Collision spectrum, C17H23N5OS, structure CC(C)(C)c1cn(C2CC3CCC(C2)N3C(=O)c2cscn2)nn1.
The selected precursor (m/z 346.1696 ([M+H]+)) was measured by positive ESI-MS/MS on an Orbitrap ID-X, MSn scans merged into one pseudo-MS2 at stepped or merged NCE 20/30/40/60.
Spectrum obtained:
44.9794;9%
46.9950;3%
51.0230;10%
56.9793;48%
68.0494;3%
74.9898;2%
77.0385;5%
91.0541;7%
93.0697;24%
95.0490;7%
111.9851;100%
129.0116;24%
129.9957;58%
221.0745;33%
318.1639;5%
346.1694;26%
